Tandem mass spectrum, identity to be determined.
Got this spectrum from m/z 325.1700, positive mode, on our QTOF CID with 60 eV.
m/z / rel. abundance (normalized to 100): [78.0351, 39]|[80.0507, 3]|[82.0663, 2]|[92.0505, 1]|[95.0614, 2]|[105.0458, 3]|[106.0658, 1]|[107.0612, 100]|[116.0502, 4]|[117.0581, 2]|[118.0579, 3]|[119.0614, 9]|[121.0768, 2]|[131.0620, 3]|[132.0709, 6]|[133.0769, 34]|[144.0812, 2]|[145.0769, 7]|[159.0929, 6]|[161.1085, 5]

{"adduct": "[M+H]+", "formula": "C15H24N4O2S", "smiles": "CN(C1CCN(c2ccccn2)CC1)S(=O)(=O)N1CCCC1"}
